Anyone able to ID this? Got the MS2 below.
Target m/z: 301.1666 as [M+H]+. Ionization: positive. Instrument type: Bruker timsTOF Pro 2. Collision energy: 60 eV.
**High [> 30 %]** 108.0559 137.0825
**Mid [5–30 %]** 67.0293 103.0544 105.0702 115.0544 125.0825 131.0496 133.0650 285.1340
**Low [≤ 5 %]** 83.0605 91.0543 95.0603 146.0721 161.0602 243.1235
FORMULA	C16H20N4O2
GROUPS	methoxy, aniline nitrogen, benzene ring, pyrimidine
SMILES	COc1cc2c(cc1OC)CN(c1cc(C)nc(N)n1)CC2
